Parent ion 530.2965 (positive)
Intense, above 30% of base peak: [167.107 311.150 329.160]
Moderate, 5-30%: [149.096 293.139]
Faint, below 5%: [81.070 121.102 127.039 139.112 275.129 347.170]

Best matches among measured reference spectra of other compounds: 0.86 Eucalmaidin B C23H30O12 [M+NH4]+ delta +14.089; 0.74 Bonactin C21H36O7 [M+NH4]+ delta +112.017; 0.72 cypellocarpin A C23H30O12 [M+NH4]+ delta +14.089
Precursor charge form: [M+NH4]+
Theoretical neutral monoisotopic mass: 512.2621
Formula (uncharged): C26H40O10
Class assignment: Lipids and lipid-like molecules > Saccharolipids
Predicted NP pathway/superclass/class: Terpenoids > Sesquiterpenoids
Identify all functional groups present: ester, alcohol, glycoside
Inferred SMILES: CC(C)(O)C1CC=C(C(=O)OCC2OC(OC(=O)C3=CCC(C(C)(C)O)CC3)C(O)C(O)C2O)CC1
Proposed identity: Cuniloside B
Instrument: Orbitrap ID-X
Energy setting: NCE 15%
